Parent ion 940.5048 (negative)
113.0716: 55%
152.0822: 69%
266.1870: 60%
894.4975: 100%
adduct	[M+HCOO]-
neutral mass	895.5068
formula	C47H65N11O7
fragments	894.4975 C47H64N11O7-
smiles	CC(=O)NC(Cc1ccccc1)C(=O)NC1CCCNC(=O)C(CCCN=C(N)N)NC(=O)C(Cc2c[nH]c3ccccc23)NC(=O)C(CC2CCCCC2)NC(=O)C2CCCN2C1=O
name	PMX-53
instrument	Orbitrap ID-X
collision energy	NCE 15/20/60 merged
